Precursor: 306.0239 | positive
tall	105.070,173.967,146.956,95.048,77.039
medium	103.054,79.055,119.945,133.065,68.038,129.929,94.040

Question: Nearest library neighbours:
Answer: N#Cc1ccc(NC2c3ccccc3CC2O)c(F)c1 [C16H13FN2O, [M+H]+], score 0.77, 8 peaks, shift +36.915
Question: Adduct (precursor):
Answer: [M+H]+
Question: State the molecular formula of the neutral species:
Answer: C13H12BrN3O
Question: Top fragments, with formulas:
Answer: 173.967 C4H5BrN3+; 105.070 C8H9+; 103.054 C8H7+; 95.048 C6H7O+; 77.039 C6H5+
Question: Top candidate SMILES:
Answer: Brc1cncnc1NC1CCOc2ccccc21
Question: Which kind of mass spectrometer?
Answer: Bruker timsTOF Pro 2
Question: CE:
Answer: 60 eV
Question: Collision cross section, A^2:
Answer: 161.8
